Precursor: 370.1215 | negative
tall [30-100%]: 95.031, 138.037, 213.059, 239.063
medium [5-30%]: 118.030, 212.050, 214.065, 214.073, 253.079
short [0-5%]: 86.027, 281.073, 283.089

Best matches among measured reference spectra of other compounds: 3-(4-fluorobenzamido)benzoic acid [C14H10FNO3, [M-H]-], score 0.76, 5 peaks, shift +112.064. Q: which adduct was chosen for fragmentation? [M-H]-. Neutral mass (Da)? 371.1281. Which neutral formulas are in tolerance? C12H23F5NO4P (+0.8 ppm), C19H18FN3O4 (+1.7 ppm), C11H23ClFN7O2S (-5.0 ppm); 95 CHNOPSFCl formulas within 10 ppm. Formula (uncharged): C19H18FN3O4. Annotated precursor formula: C19H17FN3O4-. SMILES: NC(=O)C1CN(C(=O)c2cccc(NC(=O)c3ccc(F)cc3)c2)CCO1. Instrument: Bruker timsTOF Pro 2. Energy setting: 60 eV. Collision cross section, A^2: 185.4.
